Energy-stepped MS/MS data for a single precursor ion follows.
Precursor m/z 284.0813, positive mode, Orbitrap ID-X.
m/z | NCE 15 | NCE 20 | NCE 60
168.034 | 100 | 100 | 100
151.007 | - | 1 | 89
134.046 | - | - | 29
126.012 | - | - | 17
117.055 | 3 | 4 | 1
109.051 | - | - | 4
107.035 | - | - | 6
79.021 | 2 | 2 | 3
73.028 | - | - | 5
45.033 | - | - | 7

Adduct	[M+H]+
Fragments	168.034 C5H6N5S+, 151.007 C5H3N4S+, 134.046 C5H4N5+
Formula	C10H13N5O3S
Smiles	C1(n2cnc3c(S)nc(N)nc32)CC(O)C(CO)O1
